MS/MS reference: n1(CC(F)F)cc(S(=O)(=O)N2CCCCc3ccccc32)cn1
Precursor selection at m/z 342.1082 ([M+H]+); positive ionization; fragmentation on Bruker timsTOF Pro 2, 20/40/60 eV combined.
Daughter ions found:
# large (30-100%)
342.1085
# medium (5-30%)
118.0656, 131.0735, 132.0499, 133.0576, 146.0973, 147.1041, 197.0197
CCS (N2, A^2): 174.7
